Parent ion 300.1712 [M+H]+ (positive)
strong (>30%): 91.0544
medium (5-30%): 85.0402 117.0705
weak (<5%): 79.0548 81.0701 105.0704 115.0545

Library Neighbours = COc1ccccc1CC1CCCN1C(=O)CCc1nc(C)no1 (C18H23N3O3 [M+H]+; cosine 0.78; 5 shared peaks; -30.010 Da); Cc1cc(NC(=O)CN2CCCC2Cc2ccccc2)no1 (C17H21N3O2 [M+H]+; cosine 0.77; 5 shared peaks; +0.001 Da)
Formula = C17H21N3O2
Fragments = 117.0705 C9H9+, 115.0545 C9H7+, 91.0544 C7H7+, 85.0402 C3H5N2O+
Diagnostic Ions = 91.0544 = benzyl/tropylium
Groups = amide, benzene ring
Smiles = Cc1nnc(CNC(=O)C2CCC(c3ccccc3)CC2)o1
Name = N-[(5-methyl-1,3,4-oxadiazol-2-yl)methyl]-4-phenylcyclohexane-1-carboxamide
Instrument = Bruker timsTOF Pro 2
Collision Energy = 60 eV
Ccs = 180.4
